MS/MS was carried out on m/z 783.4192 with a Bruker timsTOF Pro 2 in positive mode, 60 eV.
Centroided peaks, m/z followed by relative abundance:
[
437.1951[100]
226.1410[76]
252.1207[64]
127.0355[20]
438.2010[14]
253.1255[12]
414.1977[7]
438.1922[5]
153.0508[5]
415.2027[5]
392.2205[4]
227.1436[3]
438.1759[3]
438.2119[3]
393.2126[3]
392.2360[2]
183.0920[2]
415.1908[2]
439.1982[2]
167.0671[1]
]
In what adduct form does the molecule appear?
[2M+H]+
Give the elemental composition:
C21H27F2N3O2
Translate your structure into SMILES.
o1nc(C)c(CCNC(=O)N2CCC(CCc3ccc(F)cc3F)CC2)c1C
